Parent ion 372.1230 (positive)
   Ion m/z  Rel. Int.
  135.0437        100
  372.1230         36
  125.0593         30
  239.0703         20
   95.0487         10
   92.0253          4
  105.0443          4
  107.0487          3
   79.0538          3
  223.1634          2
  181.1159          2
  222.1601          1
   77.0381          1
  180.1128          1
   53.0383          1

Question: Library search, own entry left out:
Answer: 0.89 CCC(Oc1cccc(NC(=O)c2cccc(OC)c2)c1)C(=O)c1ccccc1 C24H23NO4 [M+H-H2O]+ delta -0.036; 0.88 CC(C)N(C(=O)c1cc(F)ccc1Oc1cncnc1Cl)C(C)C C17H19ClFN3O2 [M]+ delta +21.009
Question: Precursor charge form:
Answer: [M+H]+
Question: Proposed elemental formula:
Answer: C23H17NO4
Question: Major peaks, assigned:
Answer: 135.0437 C8H7O2+, 95.0487 C6H7O+, 92.0253 C6H4O+
Question: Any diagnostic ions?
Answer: 135.0437 = methylenedioxybenzyl or methoxybenzoyl
Question: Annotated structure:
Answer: COc1cccc(C(=O)Nc2oc3ccccc3c(=O)c2-c2ccccc2)c1
Question: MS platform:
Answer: Orbitrap ID-X
Question: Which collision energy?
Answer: NCE 20/30/60 merged
